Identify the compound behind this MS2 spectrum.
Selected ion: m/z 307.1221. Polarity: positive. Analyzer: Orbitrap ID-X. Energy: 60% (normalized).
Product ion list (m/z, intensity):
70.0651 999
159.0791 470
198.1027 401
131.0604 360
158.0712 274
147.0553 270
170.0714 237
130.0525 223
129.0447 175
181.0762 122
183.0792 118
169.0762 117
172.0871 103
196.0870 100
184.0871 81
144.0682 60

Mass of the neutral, [M+H]+ basis: 307.1221 - 1.0073 = 306.1148 Da
We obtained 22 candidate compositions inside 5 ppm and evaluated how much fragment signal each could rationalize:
C14H18N4O2S -0.7 ppm, 100%
C12H12F2N8 -1.6 ppm, 93%
C14H15F5N2 -2.3 ppm, 83%
C9H18F4N4OS +3.5 ppm, 61%
C15H19N2O3P +4.9 ppm, 57%
The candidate C14H18N4O2S wins on explained fragment intensity; error -0.7 ppm, RDBE 8.
Main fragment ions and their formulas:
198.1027 C12H12N3+, loss of C2H7NO2S
181.0762 C12H9N2+, loss of C2H10N2O2S
170.0714 C10H8N3+, loss of C4H11NO2S
159.0791 C9H9N3+, loss of C5H10NO2S
158.0712 C9H8N3+, loss of C5H11NO2S
131.0604 C8H7N2+, loss of C6H12N2O2S
130.0525 C8H6N2+, loss of C6H13N2O2S
129.0447 C8H5N2+, loss of C6H14N2O2S
70.0651 C4H8N+, loss of C10H11N3O2S; pyrrolinium (proline/pyrrolidine immonium)
These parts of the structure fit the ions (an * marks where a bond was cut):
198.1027 *C1CCN(c2cnc3ccccc3n2)C1
131.0604 *c1cnc2ccccc2n1
130.0525 *c1cnc2ccccc2n1
129.0447 *c1cnc2ccccc2n1
Formula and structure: C14H18N4O2S; O=S(C)(=O)N(C)C1CCN(c2cnc3ccccc3n2)C1
